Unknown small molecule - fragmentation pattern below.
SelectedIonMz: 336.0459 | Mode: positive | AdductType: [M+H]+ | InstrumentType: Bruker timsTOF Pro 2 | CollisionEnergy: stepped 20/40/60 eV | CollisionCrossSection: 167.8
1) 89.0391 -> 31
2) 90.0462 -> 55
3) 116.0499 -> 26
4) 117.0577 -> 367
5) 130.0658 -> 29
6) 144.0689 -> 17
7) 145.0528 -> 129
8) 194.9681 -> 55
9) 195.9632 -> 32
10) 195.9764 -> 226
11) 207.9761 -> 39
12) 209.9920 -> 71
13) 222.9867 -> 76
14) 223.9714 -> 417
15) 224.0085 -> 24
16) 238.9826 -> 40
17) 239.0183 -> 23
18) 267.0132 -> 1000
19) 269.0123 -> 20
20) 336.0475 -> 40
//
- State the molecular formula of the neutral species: C13H14BrN5O
- Write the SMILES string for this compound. C1(c2ncc(Br)cc2C(=O)NCCn2ccnn2)CC1
